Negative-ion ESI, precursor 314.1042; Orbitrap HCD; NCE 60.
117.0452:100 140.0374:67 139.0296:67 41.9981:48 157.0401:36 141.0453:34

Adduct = [M-H]-
Formula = C18H13N5O
Fragments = 117.0452 C7H5N2-
Rdbe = 15
Smiles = c1cc(-c2nc(Cn3cnc4ccccc43)no2)c2[nH]ccc2c1
Name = 1-{[5-(1H-indol-7-yl)-1,2,4-oxadiazol-3-yl]methyl}-1H-1,3-benzodiazole
